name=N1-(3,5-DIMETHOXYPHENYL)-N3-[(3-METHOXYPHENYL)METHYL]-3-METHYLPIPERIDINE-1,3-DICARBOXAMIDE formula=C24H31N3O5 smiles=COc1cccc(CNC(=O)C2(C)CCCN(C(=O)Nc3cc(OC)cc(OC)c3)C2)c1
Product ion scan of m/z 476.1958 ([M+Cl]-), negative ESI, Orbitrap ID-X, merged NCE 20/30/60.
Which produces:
30-100%	261.161 [C15H21N2O2-]
5-30%	192.103 [C11H14NO2-] 440.219 [C24H30N3O5-] 476.196
